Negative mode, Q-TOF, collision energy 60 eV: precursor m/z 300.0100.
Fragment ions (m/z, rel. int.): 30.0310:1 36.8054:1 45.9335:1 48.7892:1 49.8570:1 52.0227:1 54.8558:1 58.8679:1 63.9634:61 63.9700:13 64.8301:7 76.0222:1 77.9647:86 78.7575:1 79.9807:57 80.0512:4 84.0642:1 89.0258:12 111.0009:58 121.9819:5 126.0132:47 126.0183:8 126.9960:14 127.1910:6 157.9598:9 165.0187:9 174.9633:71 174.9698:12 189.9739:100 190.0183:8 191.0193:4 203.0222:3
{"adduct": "[M-H]-", "formula": "C12H12ClNO4S", "rdbe": "7", "groups": "carboxylic acid; sulfonamide; benzene ring; aryl chloride", "smiles": "O=C(O)c1ccc(Cl)cc1S(=O)(=O)NC1C=CCC1"}
